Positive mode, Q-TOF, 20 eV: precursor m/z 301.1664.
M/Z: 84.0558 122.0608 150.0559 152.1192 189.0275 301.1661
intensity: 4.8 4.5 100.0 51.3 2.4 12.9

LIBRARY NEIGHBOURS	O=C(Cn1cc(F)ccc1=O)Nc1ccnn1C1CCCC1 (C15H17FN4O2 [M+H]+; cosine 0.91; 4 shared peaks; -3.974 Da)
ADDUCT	[M+H]+
CANDIDATE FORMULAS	C16H20N4O2 (+1.7 ppm), C16H28OS2 (+3.2 ppm), C15H25ClN2O2 (-4.4 ppm), C15H24O6 (+6.1 ppm); 26 CHNOPSFCl formulas within 10 ppm
FORMULA	C16H20N4O2
FRAGMENTS	152.1192 C8H14N3+, 150.0559 C8H8NO2+, 122.0608 C7H8NO+, 84.0558 C3H6N3+
GROUPS	amide, pyridine, pyrazole
SMILES	Cc1cccn(CC(=O)Nc2ccnn2C2CCCC2)c1=O
